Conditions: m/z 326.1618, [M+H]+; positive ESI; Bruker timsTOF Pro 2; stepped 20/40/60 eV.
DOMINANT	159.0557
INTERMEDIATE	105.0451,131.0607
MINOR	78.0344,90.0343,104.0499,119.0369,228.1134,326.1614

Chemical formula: C17H19N5O2. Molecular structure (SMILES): CCc1nc(C2CCCN2C(=O)c2nc(C)n3ccccc23)no1.
